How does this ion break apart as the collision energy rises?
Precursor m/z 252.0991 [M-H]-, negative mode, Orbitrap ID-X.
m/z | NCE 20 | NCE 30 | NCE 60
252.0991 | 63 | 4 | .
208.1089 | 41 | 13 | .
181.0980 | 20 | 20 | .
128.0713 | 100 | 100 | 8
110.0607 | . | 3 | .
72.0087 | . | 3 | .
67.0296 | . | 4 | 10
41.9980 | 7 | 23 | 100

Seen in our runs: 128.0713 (C6H10NO2-) tops the low-energy scan, 41.9980 (CNO-) tops the high-energy scan.
State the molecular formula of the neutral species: C11H15N3O4. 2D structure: O=C(O)Cn1cc(NC(=O)C2CCCCO2)cn1.
